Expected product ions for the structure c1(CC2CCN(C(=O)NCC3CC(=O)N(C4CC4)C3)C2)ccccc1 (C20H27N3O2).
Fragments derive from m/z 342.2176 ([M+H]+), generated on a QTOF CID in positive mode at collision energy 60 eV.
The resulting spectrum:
91.055 100
105.070 17
115.055 25
117.070 51
128.062 20
130.078 14
143.086 8
145.102 15
